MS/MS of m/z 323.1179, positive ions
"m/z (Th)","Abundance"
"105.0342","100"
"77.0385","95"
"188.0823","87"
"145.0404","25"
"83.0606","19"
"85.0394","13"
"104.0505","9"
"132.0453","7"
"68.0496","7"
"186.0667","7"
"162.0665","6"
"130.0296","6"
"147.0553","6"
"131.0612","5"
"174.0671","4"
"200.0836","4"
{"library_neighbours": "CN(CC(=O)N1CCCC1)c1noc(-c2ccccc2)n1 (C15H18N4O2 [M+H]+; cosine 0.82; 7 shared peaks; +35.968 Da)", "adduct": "[M+H]+", "formula": "C14H18N4O3S", "fragments": "188.0823 C10H10N3O+; 186.0667 C10H8N3O+; 162.0665 C8H8N3O+; 145.0404 C8H5N2O+; 130.0296 C8H4NO+; 83.0606 C4H7N2+; 77.0385 C6H5+; 68.0496 C4H6N+", "diagnostic_ions": "77.0385 = phenyl", "smiles": "CCS(=O)(=O)N1CCN(c2noc(-c3ccccc3)n2)CC1", "instrument": "Bruker timsTOF Pro 2", "collision_energy": "60 eV", "ccs": "167.1"}
